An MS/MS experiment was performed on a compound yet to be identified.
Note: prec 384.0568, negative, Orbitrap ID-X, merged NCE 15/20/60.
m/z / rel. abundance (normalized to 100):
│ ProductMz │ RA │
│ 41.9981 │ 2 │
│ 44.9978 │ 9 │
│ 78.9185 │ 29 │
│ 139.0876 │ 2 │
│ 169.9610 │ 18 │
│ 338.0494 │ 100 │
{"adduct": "[M+HCOO]-", "formula": "C14H18BrN3O2", "smiles": "NC(=O)C1CCN(CC(=O)Nc2ccc(Br)cc2)CC1"}
